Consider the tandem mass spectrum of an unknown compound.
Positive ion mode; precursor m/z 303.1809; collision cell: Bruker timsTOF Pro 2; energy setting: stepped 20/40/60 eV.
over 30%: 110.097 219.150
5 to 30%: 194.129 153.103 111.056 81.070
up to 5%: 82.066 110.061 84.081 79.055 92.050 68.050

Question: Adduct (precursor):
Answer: [M+H]+
Question: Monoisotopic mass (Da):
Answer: 302.1743
Question: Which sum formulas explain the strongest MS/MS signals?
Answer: 219.150 C13H19N2O+; 194.129 C10H16N3O+; 153.103 C8H13N2O+; 111.056 C5H7N2O+; 110.097 C7H12N+; 110.061 C6H8NO+; 82.066 C5H8N+; 81.070 C6H9+
Question: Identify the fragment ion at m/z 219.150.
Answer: C13H19N2O+
Question: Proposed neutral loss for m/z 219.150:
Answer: C3H4N2O
Question: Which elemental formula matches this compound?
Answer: C16H22N4O2
Question: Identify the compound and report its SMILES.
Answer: Cc1cccc(OC2CCN(C(C)c3nnc(C)o3)CC2)n1
